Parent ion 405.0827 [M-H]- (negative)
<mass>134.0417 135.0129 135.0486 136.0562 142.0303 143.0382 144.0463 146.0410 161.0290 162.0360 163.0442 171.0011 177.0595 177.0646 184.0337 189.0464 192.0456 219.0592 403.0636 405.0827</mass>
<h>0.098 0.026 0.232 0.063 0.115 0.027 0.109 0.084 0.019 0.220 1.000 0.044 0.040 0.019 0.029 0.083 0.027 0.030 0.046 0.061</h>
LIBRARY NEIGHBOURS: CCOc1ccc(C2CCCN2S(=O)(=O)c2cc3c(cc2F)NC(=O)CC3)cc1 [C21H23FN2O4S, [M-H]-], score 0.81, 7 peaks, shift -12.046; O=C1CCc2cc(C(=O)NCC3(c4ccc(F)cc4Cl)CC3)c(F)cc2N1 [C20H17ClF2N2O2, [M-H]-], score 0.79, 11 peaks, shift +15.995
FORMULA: C20H17ClF2N2O3
GROUPS: amide; lactam; benzene ring; morpholine; aryl fluoride; aryl chloride
SMILES: O=C1CCc2cc(C(=O)N3CCOC(c4ccc(F)c(Cl)c4)C3)c(F)cc2N1
INSTRUMENT: Bruker timsTOF Pro 2
COLLISION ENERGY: 60 eV
CCS: 202.0
